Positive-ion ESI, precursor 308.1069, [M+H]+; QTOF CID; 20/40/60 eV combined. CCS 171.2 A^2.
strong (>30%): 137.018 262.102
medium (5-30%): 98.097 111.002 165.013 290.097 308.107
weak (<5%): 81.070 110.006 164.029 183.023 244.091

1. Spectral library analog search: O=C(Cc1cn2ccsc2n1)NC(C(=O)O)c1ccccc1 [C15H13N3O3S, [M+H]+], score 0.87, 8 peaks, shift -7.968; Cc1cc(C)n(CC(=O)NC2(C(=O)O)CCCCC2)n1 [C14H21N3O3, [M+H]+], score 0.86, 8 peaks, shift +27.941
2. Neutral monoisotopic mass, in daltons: 307.0991
3. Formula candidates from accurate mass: C8H16F3N3O6 (+1.6 ppm), C14H17N3O3S (+1.8 ppm), C15H10FN7 (+4.7 ppm), C14H20ClF2NS (+7.6 ppm), C11H21N3O3S2 (-9.2 ppm); 46 CHNOPSFCl formulas within 10 ppm
4. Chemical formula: C14H17N3O3S
5. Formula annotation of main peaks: 290.097 C14H16N3O2S+, 262.102 C13H16N3OS+, 165.013 C7H5N2OS+, 164.029 C7H6N3S+, 137.018 C6H5N2S+, 98.097 C6H12N+, 81.070 C6H9+
6. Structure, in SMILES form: O=C(Cc1cn2ccsc2n1)NC1(C(=O)O)CCCCC1
